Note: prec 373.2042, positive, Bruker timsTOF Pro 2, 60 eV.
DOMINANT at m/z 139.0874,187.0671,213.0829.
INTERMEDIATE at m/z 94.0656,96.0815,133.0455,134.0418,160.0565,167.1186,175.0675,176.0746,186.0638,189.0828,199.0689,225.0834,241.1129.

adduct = [M+H]+
fragments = 241.1129 C15H14FN2+, 225.0834 C14H10FN2+, 213.0829 C13H10FN2+, 199.0689 C12H8FN2+, 187.0671 C11H8FN2+, 176.0746 C10H9FN2+, 160.0565 C10H7FN+, 94.0656 C6H8N+
formula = C20H25FN4O2
name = 1-{1-[6-fluoro-2-(methoxymethyl)quinolin-4-yl]piperidin-4-yl}-1,3-diazinan-2-one
smiles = COCc1cc(N2CCC(N3CCCNC3=O)CC2)c2cc(F)ccc2n1
